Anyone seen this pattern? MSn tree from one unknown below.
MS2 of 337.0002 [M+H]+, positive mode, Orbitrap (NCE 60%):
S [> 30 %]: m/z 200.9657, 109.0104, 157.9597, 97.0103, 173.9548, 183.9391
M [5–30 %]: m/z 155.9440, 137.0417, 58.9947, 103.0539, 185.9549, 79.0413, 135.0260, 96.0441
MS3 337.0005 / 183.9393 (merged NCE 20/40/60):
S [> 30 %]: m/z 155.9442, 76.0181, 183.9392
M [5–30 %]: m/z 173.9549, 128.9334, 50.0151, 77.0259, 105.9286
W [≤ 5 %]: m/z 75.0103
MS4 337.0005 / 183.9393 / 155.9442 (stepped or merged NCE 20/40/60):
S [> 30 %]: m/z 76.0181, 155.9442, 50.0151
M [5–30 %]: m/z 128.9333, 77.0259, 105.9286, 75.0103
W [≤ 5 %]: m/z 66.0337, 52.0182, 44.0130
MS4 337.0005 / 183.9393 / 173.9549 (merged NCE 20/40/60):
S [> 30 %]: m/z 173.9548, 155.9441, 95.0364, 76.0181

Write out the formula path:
C14H14BrN2OS+, minus C8H11NS gives C6H3BrNO+, minus CO gives C5H3BrN+
1. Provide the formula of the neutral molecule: C14H13BrN2OS
2. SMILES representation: O=C(NCC1(c2ccsc2)CC1)c1cncc(Br)c1
